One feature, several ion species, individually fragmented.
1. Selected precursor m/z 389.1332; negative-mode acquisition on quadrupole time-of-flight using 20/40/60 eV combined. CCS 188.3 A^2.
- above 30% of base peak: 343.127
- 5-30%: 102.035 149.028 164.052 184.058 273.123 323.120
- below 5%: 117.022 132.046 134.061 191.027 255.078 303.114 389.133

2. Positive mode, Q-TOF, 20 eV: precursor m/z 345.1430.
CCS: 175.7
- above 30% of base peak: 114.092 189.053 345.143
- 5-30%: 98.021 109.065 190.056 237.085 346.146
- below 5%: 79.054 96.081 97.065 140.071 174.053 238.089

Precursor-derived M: 344.1350 from 389.1332 as [M+HCOO]-, 344.1357 from 345.1430 as [M+H]+.
What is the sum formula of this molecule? C16H19F3N2O3. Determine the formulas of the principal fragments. from the [M+HCOO]- precursor, 343.127 C16H18F3N2O3-, 323.120 C16H17F2N2O3-, 273.123 C15H17N2O3-, 184.058 C9H8F2NO-, 164.052 C9H7FNO-. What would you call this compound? 3-{7-oxabicyclo[2.2.1]heptan-2-yl}-1-[2,2,2-trifluoro-1-(4-methoxyphenyl)ethyl]urea. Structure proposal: COc1ccc(C(NC(=O)NC2CC3CCC2O3)C(F)(F)F)cc1.
